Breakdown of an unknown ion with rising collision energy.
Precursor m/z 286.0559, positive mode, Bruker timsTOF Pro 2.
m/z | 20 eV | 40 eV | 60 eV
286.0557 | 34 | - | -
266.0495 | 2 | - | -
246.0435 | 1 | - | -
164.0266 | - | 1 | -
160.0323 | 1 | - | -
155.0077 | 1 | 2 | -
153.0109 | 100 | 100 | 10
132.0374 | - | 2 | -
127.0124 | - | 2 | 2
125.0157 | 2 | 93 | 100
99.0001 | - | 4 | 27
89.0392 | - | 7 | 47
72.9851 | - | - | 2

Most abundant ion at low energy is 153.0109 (C8H6ClO+); at high energy it is 125.0157 (C7H6Cl+).
- Precursor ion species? [M+H]+
- What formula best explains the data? C12H10ClF2N3O
- Structure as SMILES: Cc1ccc(C(=O)Nc2cnn(C(F)F)c2)cc1Cl
